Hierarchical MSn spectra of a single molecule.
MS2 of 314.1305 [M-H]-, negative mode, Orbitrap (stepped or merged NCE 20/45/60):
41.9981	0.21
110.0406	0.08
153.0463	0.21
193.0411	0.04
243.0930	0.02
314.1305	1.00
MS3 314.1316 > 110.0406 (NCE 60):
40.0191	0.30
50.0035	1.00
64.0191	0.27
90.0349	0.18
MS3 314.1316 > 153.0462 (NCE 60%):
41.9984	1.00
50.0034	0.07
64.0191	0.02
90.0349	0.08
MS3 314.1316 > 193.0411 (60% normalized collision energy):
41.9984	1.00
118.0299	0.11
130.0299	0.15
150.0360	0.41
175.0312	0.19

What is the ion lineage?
C17H17FN3O2- -(C11H12N2O2)-> C6H5FN-
{"formula": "C17H18FN3O2", "smiles": "CCN(CC(=O)Nc1ccc(F)c(C(N)=O)c1)c1ccccc1"}
